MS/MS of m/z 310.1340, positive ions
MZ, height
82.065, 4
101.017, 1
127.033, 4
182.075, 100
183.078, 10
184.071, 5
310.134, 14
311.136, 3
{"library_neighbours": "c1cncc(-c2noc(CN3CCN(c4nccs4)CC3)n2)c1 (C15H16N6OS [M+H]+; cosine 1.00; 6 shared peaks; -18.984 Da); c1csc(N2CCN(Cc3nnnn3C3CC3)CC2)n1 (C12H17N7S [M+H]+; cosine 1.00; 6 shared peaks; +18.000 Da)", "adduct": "[M+H]+", "candidate_formulas": "C13H16F5N3 (+0.9 ppm), C13H19N5O2S (+2.5 ppm), C10H18ClF2N7 (-4.2 ppm), C16H21FNO2P (-8.6 ppm); 34 CHNOPSFCl formulas within 10 ppm", "formula": "C13H19N5O2S", "fragments": "182.075 C8H12N3S+, 127.033 C5H7N2S+, 82.065 C5H8N+", "groups": "methoxy; tertiary amine; piperazine; thiazole", "smiles": "COCCc1noc(CN2CCN(c3nccs3)CC2)n1", "instrument": "Bruker timsTOF Pro 2", "collision_energy": "20 eV", "ccs": "158.2"}
